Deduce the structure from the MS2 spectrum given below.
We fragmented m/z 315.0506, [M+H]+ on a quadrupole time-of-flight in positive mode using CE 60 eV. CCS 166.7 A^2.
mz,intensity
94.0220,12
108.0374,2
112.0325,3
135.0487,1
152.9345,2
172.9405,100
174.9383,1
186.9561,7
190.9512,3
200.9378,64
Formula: C13H16BrFN2O
Groups: amide; secondary amine; benzene ring; pyrrolidine; aryl fluoride; aryl bromide
Smiles: C1(CNC)CCCN1C(=O)c1cc(F)cc(Br)c1
Name: {[1-(3-bromo-5-fluorobenzoyl)pyrrolidin-2-yl]methyl}(methyl)amine
